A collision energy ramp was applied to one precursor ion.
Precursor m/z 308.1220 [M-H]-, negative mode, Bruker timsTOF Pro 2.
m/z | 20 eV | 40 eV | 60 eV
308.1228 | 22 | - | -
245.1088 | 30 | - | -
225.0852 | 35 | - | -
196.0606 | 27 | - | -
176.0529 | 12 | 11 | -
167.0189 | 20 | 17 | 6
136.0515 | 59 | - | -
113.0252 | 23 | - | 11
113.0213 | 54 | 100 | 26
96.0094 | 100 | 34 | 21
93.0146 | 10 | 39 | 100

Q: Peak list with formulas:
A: 225.0852 C11H11F2N2O-, 167.0189 C8H3F2NO-, 136.0515 C6H6N3O-, 113.0213 C6H3F2-, 93.0146 C6H2F-
Q: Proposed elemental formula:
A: C15H17F2N3O2
Q: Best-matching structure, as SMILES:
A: CCC(NC(=O)NCc1cc(C)no1)c1cc(F)ccc1F
